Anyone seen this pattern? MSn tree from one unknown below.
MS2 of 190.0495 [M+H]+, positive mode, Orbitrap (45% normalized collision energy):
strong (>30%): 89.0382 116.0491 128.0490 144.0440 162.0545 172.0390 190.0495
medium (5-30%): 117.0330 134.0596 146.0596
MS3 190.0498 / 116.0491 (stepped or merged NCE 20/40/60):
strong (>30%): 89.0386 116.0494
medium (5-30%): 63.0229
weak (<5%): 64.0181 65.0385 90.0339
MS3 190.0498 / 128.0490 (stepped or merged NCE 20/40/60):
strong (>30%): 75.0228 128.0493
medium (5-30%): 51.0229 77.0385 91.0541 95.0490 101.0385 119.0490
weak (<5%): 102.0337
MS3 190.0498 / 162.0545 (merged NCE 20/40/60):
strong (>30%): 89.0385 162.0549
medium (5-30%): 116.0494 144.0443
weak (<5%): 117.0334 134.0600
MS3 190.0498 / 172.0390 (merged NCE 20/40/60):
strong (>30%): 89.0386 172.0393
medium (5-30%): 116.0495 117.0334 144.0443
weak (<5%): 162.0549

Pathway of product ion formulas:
C10H8NO3+, minus C2H2O3 gives C8H6N+
C10H8NO3+, minus CH2O3 gives C9H6N+
C10H8NO3+, minus CO gives C9H8NO2+
C10H8NO3+, minus H2O gives C10H6NO2+
FORMULA	C10H7NO3
CLASS	Isoquinolines and derivatives
SMILES	O=C(O)c1c[nH]c(=O)c2ccccc12
